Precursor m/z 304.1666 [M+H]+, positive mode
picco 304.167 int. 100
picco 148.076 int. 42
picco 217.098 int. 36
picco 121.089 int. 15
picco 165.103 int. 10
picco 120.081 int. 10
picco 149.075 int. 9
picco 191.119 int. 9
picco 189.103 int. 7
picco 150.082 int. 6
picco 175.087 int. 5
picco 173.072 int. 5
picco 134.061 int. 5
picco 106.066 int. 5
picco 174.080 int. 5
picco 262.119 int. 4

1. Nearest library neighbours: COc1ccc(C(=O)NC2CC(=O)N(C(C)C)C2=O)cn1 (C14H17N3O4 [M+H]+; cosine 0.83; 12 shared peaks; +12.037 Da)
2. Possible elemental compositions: C11H24F3N3OS (+0.3 ppm), C16H21N3O3 (+3.4 ppm), C14H18FN7 (-4.8 ppm), C12H25F3NO2P (+6.0 ppm); 22 CHNOPSFCl formulas within 10 ppm
3. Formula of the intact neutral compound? C16H21N3O3
4. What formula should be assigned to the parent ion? C16H22N3O3+
5. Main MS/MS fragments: 217.098 C12H13N2O2+; 191.119 C11H15N2O+; 189.103 C11H13N2O+; 175.087 C10H11N2O+; 165.103 C9H13N2O+; 148.076 C9H10NO+; 121.089 C8H11N+; 120.081 C8H10N+
6. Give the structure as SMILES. C(=O)(NC1CC(=O)N(C(C)C)C1=O)c1ccc(C(C)C)nc1
7. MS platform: Bruker timsTOF Pro 2
8. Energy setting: stepped 20/40/60 eV
